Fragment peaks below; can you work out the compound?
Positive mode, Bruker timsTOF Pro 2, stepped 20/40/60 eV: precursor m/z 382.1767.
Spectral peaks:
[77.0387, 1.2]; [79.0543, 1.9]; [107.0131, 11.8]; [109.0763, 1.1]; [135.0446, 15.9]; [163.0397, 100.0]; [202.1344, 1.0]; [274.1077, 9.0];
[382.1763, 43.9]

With [M+H]+ as the ion type, we get M = 382.1767 - 1.0073 = 381.1694.
For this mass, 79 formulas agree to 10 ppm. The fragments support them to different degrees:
C14H23N9O2S -0.3 ppm, 100%
C21H23N3O4 +1.5 ppm, 100%
C18H24FN3O5 -1.5 ppm, 100%
Tied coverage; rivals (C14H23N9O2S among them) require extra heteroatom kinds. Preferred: C21H23N3O4, +1.5 ppm, RDBE 12.
Peak-by-peak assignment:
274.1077 C15H16NO4+, loss of C6H8N2
163.0397 C9H7O3+, loss of C12H17N3O
135.0446 C8H7O2+, loss of C13H17N3O2
107.0131 C6H3O2+, loss of C15H21N3O2
Putative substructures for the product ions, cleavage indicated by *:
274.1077 *C(=O)C1CCCN(C(=O)c2ccc3c(c2)OCCO3)C1
163.0397 *C(=O)c1ccc2c(c1)OCCO2
135.0446 *c1ccc2c(c1)OCCO2
Pretty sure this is 1-(2,3-dihydro-1,4-benzodioxine-6-carbonyl)-N-(6-methylpyridin-2-yl)piperidine-3-carboxamide, C21H23N3O4, SMILES Cc1cccc(NC(=O)C2CCCN(C(=O)c3ccc4c(c3)OCCO4)C2)n1.
